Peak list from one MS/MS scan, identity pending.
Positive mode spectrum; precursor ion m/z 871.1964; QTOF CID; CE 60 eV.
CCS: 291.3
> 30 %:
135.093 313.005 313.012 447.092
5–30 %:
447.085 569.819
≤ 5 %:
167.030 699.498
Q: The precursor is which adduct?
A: [2M+Na]+
Q: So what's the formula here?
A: C18H16ClF3N6O
Q: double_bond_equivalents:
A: 12
Q: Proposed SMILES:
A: Cn1ncc2c1CCCC2Nc1cnn(-c2ccc(C(F)(F)F)cn2)c(=O)c1Cl
